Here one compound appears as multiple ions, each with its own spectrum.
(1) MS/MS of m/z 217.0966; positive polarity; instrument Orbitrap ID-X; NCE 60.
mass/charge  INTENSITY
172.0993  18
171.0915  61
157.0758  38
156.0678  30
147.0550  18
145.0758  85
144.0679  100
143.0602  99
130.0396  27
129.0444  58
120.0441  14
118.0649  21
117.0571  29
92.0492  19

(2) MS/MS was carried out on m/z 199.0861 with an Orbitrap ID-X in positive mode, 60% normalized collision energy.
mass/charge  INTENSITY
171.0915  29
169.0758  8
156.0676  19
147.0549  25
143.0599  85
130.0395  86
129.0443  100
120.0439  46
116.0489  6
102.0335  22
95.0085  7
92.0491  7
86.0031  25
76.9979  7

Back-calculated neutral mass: 216.0893 from 217.0966 as [M+H]+; 216.0894 from 199.0861 as [M+H-H2O]+.
{"formula": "C12H12N2O2", "fragments": "from the [M+H-H2O]+ precursor, 171.0915 C11H11N2+; 169.0758 C11H9N2+; 156.0676 C10H8N2+; 143.0599 C9H7N2+; 129.0443 C8H5N2+", "name": "2-methyl-3-(quinoxalin-2-yl)propanoic acid", "smiles": "CC(Cc1cnc2ccccc2n1)C(=O)O"}
